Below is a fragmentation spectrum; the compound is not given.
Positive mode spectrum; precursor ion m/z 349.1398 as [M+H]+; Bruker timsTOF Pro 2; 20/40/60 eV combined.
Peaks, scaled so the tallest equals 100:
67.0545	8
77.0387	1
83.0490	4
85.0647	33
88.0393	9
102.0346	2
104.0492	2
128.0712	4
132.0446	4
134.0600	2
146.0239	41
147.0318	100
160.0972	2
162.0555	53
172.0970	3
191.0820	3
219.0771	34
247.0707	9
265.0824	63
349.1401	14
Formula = C17H20N2O6
Groups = carboxylic acid, amide, methoxy, nitrile, benzene ring
Smiles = COc1cc(C#N)ccc1OCC(=O)N(CC(=O)O)C1CCOCC1
